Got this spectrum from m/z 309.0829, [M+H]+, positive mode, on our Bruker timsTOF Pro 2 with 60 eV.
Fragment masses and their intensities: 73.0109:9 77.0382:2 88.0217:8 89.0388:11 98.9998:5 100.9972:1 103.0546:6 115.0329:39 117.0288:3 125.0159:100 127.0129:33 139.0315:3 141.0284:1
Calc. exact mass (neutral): 308.0750. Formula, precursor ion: C15H18ClN2OS+. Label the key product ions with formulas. 125.0159 C7H6Cl+; 115.0329 C4H7N2S+; 89.0388 C7H5+. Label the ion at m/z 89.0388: C7H5+. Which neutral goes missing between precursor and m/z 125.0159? C8H12N2OS. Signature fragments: 125.0159 = chlorobenzyl. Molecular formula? C15H17ClN2OS. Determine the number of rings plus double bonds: 8. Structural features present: amide; benzene ring; thiazole; aryl chloride. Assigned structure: Cc1csc(NC(=O)C(c2ccc(Cl)cc2)C(C)C)n1. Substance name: 2-(4-chlorophenyl)-3-methyl-N-(4-methyl-1,3-thiazol-2-yl)butanamide.
